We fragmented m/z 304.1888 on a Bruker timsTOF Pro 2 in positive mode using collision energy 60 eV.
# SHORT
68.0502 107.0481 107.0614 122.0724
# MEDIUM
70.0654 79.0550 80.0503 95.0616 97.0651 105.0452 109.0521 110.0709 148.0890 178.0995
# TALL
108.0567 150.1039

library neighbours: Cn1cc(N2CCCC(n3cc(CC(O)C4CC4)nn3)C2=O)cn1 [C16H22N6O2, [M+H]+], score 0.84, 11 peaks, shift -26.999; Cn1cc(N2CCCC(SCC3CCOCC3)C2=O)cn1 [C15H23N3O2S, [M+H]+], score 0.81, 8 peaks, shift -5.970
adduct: [M+H]+
formula: C14H21N7O
smiles: CCNCc1cn(C2CCCN(c3cnn(C)c3)C2=O)nn1
